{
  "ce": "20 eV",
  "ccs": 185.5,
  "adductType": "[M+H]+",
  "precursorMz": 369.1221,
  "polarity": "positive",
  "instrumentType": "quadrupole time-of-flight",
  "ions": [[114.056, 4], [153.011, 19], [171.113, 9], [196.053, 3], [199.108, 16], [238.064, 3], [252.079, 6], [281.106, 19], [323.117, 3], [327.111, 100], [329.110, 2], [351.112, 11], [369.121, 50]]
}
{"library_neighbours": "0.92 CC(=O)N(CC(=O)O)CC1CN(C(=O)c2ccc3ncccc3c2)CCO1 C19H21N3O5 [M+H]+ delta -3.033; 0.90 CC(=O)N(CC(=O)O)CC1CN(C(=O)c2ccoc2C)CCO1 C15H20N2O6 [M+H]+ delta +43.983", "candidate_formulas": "C14H26FN2O2PS2 (-2.5 ppm), C17H21ClN2O5 (+2.5 ppm), C13H19F3N4O3S (+5.0 ppm), C12H18F6N2O4 (-6.1 ppm), C9H18F2N10S2 (+6.2 ppm); 117 CHNOPSFCl formulas within 10 ppm", "formula": "C17H21ClN2O5", "neutral_losses": "H2O (water) to 351.112, C2H2O (ketene) to 327.111", "smiles": "CC(=O)N(CC(=O)O)CC1CN(C(=O)c2ccc(Cl)c(C)c2)CCO1"}
